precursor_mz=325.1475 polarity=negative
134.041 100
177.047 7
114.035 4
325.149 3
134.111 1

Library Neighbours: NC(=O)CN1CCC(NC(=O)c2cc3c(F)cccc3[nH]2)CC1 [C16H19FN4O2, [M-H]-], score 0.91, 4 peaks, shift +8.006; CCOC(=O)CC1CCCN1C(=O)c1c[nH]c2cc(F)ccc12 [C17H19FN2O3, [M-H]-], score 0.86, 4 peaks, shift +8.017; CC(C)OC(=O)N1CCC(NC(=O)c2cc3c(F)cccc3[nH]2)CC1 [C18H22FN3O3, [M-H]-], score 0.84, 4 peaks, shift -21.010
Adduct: [M-H]-
Formula: C18H19FN4O
Precursor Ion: C18H18FN4O-
Fragments: 177.047 C9H6FN2O-; 134.041 C8H5FN-; 114.035 C8H4N-
Smiles: CCn1ncc2c1CCCC2NC(=O)c1cc2cc(F)ccc2[nH]1
Instrument: Bruker timsTOF Pro 2
Collision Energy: 40 eV
Ccs: 187.3
